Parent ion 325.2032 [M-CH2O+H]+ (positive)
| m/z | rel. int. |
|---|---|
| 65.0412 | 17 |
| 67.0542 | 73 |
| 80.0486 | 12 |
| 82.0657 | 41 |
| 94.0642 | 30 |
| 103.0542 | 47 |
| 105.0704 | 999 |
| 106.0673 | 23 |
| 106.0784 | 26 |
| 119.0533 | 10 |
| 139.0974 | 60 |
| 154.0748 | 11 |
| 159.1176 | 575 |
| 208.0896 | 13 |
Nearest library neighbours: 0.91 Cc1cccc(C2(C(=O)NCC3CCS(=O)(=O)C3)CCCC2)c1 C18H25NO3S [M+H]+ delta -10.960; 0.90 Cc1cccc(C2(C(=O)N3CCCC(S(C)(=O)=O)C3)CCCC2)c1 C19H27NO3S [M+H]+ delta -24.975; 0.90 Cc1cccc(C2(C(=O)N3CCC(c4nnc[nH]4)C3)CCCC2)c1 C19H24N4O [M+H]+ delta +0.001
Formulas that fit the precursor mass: C15H29F3N4S (0.0 ppm), C17H35FO2S2 (+0.7 ppm), C20H26N4O2 (+2.6 ppm), C12H30N6O4S (+4.4 ppm); 37 CHNOPSFCl formulas within 10 ppm
MolecularFormula: C20H26N4O2
Which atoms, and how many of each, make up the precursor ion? C19H25N4O+
Top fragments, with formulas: 159.1176 C12H15+; 139.0974 C6H11N4+; 105.0704 C8H9+; 103.0542 C8H7+; 82.0657 C5H8N+; 67.0542 C5H7+
Library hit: 4-[(3S,4S)-4-methoxy-1-[1-(3-methylphenyl)cyclopentanecarbonyl]pyrrolidin-3-yl]-1H-1,2,3-triazole
Any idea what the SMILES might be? C1(c2c[nH]nn2)CN(C(=O)C2(c3cccc(C)c3)CCCC2)CC1OC
Instrument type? Bruker timsTOF Pro 2
Energy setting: 40 eV
Collision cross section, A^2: 176.4
